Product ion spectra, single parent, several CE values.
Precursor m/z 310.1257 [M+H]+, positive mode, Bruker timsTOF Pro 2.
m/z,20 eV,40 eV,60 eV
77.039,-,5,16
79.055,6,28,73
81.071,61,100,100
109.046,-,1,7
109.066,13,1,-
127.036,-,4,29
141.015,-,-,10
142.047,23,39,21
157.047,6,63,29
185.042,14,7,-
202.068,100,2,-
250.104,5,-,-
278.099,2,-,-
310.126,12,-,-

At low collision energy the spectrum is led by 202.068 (C9H10F2NO2+); at high energy, 81.071 (C6H9+) takes over.
{"fragments": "202.068 C9H10F2NO2+, 185.042 C9H7F2O2+, 157.047 C8H7F2O+, 142.047 C7H6F2N+, 127.036 C7H5F2+, 81.071 C6H9+", "formula": "C16H17F2NO3", "smiles": "COC(=O)C(NC(=O)C1CC=CCC1)c1cc(F)ccc1F"}
